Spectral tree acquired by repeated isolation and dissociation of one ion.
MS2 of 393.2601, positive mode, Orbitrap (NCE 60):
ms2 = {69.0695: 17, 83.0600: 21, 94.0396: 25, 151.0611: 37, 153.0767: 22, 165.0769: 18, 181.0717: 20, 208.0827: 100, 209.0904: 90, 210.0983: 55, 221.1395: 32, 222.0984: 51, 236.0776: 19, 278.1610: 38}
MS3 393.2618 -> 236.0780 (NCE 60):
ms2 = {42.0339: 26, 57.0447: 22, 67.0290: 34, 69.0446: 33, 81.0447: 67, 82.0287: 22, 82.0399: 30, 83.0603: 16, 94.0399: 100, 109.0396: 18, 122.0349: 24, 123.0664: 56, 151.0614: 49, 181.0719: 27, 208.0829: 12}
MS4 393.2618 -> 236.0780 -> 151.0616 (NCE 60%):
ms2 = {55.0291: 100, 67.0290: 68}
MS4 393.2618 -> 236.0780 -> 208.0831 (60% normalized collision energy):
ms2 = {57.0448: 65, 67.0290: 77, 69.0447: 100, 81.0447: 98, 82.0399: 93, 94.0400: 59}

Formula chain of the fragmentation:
C19H33N6O3+ -(C10H23N)-> C9H10N5O3+ -(C3H3NO2)-> C6H7N4O+
C19H33N6O3+ -(C10H23N)-> C9H10N5O3+ -(CO)-> C8H10N5O2+
Q: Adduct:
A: [M+H]+
Q: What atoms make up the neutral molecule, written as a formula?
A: C19H32N6O3
Q: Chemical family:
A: Imidazopyrimidines / Purines and purine derivatives
Q: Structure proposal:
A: CC(C)CCNC(=O)Cn1c(NCCC(C)C)nc2c1c(=O)n(C)c(=O)n2C
